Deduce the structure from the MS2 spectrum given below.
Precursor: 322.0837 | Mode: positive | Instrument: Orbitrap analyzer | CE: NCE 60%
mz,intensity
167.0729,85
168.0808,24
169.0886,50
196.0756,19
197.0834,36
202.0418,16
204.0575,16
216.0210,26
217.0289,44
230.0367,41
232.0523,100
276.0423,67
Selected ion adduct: [M+H]+. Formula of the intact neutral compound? C16H16ClNO4. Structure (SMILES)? c1(C(=O)OCC)cc(-c2cc(Cl)ccc2C(=O)O)n(C)c1C.
